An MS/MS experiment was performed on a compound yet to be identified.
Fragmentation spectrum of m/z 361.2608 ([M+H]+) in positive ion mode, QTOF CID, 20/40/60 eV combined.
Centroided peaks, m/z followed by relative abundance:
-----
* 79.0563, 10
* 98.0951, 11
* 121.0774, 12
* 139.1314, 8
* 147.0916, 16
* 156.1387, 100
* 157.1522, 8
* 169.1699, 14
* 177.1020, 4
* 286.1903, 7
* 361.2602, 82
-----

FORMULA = C20H32N4O2
SMILES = CC(O)CN1CCC(CN(C)C(=O)c2cc(N3CCCC3)ccn2)CC1
